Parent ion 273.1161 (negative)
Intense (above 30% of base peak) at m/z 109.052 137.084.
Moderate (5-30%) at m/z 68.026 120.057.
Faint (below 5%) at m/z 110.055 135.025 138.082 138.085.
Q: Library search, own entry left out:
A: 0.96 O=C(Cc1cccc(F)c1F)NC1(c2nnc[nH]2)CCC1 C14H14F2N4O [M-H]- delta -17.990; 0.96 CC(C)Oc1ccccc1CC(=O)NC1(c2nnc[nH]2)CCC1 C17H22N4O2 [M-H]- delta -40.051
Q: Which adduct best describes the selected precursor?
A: [M-H]-
Q: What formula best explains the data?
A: C14H15FN4O
Q: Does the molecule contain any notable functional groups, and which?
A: amide; benzene ring; aryl fluoride
Q: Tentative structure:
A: O=C(Cc1ccc(F)cc1)NC1(c2nnc[nH]2)CCC1
Q: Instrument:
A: Bruker timsTOF Pro 2
Q: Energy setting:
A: 40 eV
Q: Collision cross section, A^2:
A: 167.2
